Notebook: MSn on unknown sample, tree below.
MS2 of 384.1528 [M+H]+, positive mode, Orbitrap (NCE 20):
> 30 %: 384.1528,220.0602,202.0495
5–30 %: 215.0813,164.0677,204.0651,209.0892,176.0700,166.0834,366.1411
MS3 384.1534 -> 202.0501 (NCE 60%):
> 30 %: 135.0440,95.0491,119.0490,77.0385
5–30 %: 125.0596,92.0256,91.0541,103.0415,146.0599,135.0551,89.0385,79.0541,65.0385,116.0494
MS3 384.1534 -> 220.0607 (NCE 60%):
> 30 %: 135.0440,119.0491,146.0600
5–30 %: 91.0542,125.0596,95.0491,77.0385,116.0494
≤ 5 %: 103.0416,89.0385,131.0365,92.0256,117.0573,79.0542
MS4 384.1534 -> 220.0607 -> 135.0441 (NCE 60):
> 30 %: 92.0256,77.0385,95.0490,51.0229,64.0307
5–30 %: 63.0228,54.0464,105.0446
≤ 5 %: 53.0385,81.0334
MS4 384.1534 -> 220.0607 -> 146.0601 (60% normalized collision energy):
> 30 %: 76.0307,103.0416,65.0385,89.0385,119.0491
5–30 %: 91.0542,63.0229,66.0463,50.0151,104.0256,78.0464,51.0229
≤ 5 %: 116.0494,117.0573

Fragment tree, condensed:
C18H21F3N3O3+ -(C7H13F3N2)-> C11H8NO3+
Which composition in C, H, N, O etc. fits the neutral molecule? C18H20F3N3O3. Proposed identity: 5-(4-methoxyphenyl)-N-{[1-(2,2,2-trifluoroethyl)pyrrolidin-3-yl]methyl}-1,3-oxazole-4-carboxamide. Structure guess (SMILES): FC(F)(F)CN1CCC(CNC(=O)c2ncoc2-c2ccc(OC)cc2)C1.
